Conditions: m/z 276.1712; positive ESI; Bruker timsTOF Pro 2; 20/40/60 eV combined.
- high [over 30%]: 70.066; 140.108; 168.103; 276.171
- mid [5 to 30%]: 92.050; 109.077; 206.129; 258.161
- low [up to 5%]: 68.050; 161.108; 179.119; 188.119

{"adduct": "[M+H]+", "formula": "C15H21N3O2", "name": "1-butanoyl-N-(6-methylpyridin-2-yl)pyrrolidine-2-carboxamide", "smiles": "CCCC(=O)N1CCCC1C(=O)Nc1cccc(C)n1"}
